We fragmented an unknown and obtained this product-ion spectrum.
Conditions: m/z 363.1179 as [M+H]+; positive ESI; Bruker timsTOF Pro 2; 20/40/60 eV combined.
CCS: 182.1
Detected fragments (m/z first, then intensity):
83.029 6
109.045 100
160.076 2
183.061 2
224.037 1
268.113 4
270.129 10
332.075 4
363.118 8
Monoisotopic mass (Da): 362.1100. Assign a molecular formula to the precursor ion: C18H20FN2O3S+. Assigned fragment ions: 332.075 C17H15FNO3S+; 109.045 C7H6F+. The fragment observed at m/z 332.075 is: C17H15FNO3S+. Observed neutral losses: CH5N (methylamine) to 332.075. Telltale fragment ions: 109.045 = fluorobenzyl. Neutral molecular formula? C18H19FN2O3S. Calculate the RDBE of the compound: 10. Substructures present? lactam; sulfonamide; benzene ring; aryl fluoride. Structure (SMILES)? CN(Cc1ccccc1F)S(=O)(=O)c1ccc(N2CCCC2=O)cc1.
